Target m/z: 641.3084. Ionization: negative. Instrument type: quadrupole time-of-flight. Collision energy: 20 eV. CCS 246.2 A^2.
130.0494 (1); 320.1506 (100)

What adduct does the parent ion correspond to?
[2M-H]-
Formula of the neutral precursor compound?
C17H23NO5
What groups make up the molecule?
carboxylic acid, amide, methoxy, benzene ring, morpholine
Structure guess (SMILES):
COc1ccccc1CC(C)CC(=O)N1CCOC(C(=O)O)C1
